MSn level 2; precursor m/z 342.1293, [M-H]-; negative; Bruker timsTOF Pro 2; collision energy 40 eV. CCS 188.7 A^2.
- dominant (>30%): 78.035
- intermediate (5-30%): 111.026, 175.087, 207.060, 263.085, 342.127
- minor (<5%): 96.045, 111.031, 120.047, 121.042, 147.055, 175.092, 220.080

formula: C18H21N3O2S
smiles: CCc1ccsc1C(=O)N1CCC(NC(=O)c2cccnc2)CC1
